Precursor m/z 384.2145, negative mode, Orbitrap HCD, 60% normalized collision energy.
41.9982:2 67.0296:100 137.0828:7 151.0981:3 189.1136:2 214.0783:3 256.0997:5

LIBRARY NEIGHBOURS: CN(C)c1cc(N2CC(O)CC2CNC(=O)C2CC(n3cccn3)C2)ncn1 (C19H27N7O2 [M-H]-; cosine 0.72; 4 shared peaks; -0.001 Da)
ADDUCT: [M-H]-
CANDIDATE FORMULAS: C24H29F2NO (+0.1 ppm), C19H27N7O2 (-2.2 ppm), C12H32FN9S2 (+3.0 ppm); 26 CHNOPSFCl formulas within 5 ppm
FORMULA: C19H27N7O2
FRAGMENTS: 137.0828 C6H9N4-; 67.0296 C3H3N2-
DIAGNOSTIC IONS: 41.9982 = cyanate
GROUPS: amide, alcohol, pyrrolidine, imidazole, pyrimidine
SMILES: CN(C)c1cc(N2CC(O)CC2CNC(=O)C2CC(n3ccnc3)C2)ncn1
